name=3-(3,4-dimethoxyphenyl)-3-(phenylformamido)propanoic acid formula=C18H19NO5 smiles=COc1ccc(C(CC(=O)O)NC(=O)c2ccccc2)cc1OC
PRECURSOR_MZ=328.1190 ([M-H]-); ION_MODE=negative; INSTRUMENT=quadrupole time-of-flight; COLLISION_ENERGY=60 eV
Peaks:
77.0404	14	C6H5-
78.0345	7
120.0450	100	C7H6NO-
134.0369	7
149.0469	7
149.0493	28
239.0573	16
CCS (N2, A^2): 183.9
